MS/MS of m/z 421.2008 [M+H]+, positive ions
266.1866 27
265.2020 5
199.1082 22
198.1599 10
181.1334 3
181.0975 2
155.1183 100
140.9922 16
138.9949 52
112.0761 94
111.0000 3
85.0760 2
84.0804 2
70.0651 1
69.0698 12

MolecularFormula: C21H29ClN4O3
Ion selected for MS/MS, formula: C21H30ClN4O3+
Determine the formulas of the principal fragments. 266.1866 C14H24N3O2+; 155.1183 C8H15N2O+; 138.9949 C7H4ClO+; 112.0761 C6H10NO+; 69.0698 C5H9+
Predicted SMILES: O=C(NCCCC(=O)N1CCN(C(=O)N2CCCCC2)CC1)c1ccc(Cl)cc1
Which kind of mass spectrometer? Bruker timsTOF Pro 2
Collision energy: 40 eV
Collision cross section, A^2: 196.6
